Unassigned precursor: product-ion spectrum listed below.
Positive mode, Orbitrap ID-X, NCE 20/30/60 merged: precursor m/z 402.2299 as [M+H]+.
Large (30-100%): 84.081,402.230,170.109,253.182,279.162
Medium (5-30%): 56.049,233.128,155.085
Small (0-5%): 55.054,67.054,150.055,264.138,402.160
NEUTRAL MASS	401.2227
DIAGNOSTIC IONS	84.081 = tetrahydropyridinium (piperidine type)
FORMULA	C21H28FN5O2
GROUPS	methoxy; aniline nitrogen; urea; benzene ring; piperidine; pyrimidine; aryl fluoride
SMILES	COc1cccc(NC(=O)N2CCCC(N(C)c3ncnc(C(C)C)c3F)C2)c1
